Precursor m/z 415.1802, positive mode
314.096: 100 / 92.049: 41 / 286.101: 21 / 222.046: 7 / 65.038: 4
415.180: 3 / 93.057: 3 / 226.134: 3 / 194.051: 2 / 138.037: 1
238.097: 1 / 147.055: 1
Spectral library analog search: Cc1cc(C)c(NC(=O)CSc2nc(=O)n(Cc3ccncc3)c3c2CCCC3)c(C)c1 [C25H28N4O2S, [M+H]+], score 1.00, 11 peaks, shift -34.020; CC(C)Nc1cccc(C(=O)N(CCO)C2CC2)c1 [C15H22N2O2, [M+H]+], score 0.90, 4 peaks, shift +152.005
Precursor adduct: [M+H]+
Formula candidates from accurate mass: C22H32Cl2O3 (+0.2 ppm), C16H29F2N2O6P (-0.5 ppm), C21H26N4O3S (+0.9 ppm), C19H33Cl2FO4 (-2.6 ppm), C11H24F6N8S (-4.7 ppm); 70 CHNOPSFCl formulas within 5 ppm
Which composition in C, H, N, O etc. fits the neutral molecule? C21H26N4O3S
Give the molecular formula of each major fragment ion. 314.096 C16H16N3O2S+, 286.101 C15H16N3OS+, 222.046 C10H10N2O2S+, 92.049 C6H6N+, 65.038 C5H5+
Report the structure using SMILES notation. O=C(CSc1nc(=O)n(Cc2ccncc2)c2c1CCCC2)NCC1CCCO1
Instrument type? Orbitrap ID-X
Which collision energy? stepped or merged NCE 15/20/60
